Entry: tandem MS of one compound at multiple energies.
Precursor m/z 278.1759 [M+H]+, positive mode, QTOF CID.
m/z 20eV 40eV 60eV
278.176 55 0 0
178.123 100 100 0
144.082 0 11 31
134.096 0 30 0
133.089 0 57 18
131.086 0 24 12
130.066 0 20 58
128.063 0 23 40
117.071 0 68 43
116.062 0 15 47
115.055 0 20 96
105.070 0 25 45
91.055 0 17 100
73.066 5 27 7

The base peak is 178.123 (C11H16NO+) when the collision energy is low and 91.055 (C7H7+) when it is high.
formula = C16H23NO3
smiles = c1cccc(C2CN(C(=O)C(C)(C)CO)CCO2)c1C
name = 3-hydroxy-2,2-dimethyl-1-[2-(2-methylphenyl)morpholin-4-yl]propan-1-one
